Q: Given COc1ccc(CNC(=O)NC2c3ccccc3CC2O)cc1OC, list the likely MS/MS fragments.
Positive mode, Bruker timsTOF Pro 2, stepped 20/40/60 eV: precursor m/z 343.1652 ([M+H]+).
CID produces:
77.039 47
79.055 66
91.055 55
103.055 40
105.070 160
106.041 27
107.050 129
115.055 53
133.065 720
135.045 42
136.053 42
150.092 117
151.076 999
211.108 69
